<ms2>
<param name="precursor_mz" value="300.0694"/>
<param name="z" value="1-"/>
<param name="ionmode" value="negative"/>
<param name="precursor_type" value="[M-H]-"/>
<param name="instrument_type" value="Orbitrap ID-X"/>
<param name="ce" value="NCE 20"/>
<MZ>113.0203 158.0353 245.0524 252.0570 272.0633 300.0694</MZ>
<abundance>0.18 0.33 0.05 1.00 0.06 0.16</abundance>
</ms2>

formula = C14H9F2N5O
smiles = c1cc(F)cc(F)c1C(=O)Nc1ccc(-n2cnnn2)cc1
name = 2,4-difluoro-N-[4-(1H-tetrazol-1-yl)phenyl]benzamide
